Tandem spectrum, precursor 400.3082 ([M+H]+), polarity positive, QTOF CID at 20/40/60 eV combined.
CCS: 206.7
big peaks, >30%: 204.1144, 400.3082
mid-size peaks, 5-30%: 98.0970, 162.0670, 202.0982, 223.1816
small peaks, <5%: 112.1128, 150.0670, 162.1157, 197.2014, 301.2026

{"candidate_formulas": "C22H42ClN3O (-1.8 ppm), C23H37N5O (+2.8 ppm), C20H41N5OS (-5.7 ppm); 13 CHNOPSFCl formulas within 10 ppm", "formula": "C23H37N5O", "rdbe": "8", "smiles": "O=C(NCc1ccnc(N2CCCC2)c1)N1CCC(CN2CCCCCC2)CC1"}
